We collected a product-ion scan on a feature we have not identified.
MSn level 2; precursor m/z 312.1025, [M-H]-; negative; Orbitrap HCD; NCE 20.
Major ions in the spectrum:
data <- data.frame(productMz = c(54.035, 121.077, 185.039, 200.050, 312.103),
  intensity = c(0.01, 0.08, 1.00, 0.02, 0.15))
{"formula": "C13H19N3O4S", "groups": "carboxylic acid; sulfonamide; pyrrolidine; pyrazole", "smiles": "Cn1nc(C2CC2)cc1S(=O)(=O)N1CCCC1(C)C(=O)O"}
